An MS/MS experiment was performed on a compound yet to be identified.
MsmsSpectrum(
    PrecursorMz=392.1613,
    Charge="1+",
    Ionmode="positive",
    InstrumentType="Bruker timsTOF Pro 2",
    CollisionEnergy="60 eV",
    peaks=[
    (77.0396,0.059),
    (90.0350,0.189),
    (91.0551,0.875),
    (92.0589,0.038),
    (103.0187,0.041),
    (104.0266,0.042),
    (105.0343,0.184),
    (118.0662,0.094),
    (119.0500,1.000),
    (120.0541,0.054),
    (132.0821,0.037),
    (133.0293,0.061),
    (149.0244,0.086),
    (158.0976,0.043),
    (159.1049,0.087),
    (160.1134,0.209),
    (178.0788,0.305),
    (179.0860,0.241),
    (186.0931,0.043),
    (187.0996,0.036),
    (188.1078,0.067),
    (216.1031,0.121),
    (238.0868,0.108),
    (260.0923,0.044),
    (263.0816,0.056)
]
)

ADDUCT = [M+H]+
NEUTRAL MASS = 391.1532
PRECURSOR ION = C22H22N3O4+
FRAGMENTS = 216.1031 C13H14NO2+, 188.1078 C12H14NO+, 160.1134 C11H14N+, 159.1049 C11H13N+, 118.0662 C8H8N+, 105.0343 C7H5O+, 91.0551 C7H7+, 90.0350 C6H4N+
DIAGNOSTIC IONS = 105.0343 = benzoyl; 77.0396 = phenyl
FORMULA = C22H21N3O4
RDBE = 14
GROUPS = carboxylic acid; amide; benzene ring; piperidine
SMILES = c1(C)ccc(-c2nnc(-c3ccc(C(=O)N4CCCCC4C(=O)O)cc3)o2)cc1
